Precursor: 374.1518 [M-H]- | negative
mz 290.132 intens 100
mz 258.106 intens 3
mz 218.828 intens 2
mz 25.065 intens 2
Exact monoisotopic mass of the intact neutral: 375.1594
Formula: C19H22FN3O4
Identify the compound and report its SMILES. c1(CN2CCC(OC)(c3nc(C4CC4)no3)CC2)ccc(C(=O)O)cc1F
MS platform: Bruker timsTOF Pro 2
Which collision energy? 40 eV
Collision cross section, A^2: 207.0
